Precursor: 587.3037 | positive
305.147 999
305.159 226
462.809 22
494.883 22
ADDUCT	[2M+Na]+
FORMULA	C14H22N2O4
FRAGMENTS	305.147 C14H22N2NaO4+
INSTRUMENT	Bruker timsTOF Pro 2
COLLISION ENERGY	40 eV
CCS	248.8
